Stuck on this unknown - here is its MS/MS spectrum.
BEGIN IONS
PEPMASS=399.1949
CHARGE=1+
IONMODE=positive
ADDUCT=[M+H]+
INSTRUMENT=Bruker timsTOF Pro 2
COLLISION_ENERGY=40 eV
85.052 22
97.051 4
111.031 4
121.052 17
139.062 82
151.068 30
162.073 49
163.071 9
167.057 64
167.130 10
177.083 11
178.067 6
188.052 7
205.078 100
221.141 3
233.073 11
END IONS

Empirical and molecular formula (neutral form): C20H23FN6O2. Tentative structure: Cc1cc(-c2noc(CCC(=O)Nc3ncn(C4CCCCC4)n3)n2)ccc1F.
